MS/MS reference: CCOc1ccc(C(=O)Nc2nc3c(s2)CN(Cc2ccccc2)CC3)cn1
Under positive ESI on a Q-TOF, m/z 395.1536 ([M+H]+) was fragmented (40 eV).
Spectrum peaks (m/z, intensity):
S >30%	91.055 [C7H7+]; 122.024 [C6H4NO2+]; 150.056 [C8H8NO2+]
M 5-30%	120.081 [C8H10N+]; 231.023 [C11H7N2O2S+]; 248.050; 276.080
Collision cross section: 207.7
